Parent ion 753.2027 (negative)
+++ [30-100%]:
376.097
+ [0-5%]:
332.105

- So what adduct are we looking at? [2M-H]-
- Formula: C17H19N3O5S
- Ion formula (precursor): C34H37N6O10S2-
- Assign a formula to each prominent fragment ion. 376.097 C17H18N3O5S-
- Total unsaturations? 10
- MS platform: Bruker timsTOF Pro 2
- Collision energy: 20 eV
- Collision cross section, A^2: 267.0
